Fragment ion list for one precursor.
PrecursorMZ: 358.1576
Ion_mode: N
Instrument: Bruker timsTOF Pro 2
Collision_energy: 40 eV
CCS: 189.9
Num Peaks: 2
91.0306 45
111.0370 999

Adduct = [M-H]-
Precursor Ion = C19H21FN3O3-
Fragments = 111.0370 C5H4FN2-; 91.0306 C5H3N2-
Formula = C19H22FN3O3
Smiles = COc1ccc(CNC(=O)Nc2ccncc2F)c(OC2CCCC2)c1
